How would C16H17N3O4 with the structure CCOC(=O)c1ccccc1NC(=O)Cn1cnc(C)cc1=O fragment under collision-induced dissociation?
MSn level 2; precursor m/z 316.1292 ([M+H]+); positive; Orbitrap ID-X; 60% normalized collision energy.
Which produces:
```
42.034		10
55.018		100
67.017		6
84.044		67
95.060		9
106.065		24
111.055		16
120.044		3
123.055		35
132.044		27
134.060		5
141.066		23
148.039		3
151.050		14
187.050		6
252.077		4
```
